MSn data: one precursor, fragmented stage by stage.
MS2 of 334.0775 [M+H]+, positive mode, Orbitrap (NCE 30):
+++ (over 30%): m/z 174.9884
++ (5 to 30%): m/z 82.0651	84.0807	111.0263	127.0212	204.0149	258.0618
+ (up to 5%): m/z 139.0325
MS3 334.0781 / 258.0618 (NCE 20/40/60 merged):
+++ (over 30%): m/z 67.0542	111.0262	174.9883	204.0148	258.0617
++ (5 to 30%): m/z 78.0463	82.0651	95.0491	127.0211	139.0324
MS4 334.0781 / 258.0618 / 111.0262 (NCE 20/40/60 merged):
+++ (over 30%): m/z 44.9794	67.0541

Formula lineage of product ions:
C13H20NO5S2+, minus C2H4O3 gives C11H16NO2S2+, minus C5H9NO2S gives C6H7S+
1. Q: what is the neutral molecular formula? C13H19NO5S2
2. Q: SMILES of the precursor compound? Cc1cc(S(=O)(=O)N2CCC(OCC(=O)O)CC2)c(C)s1
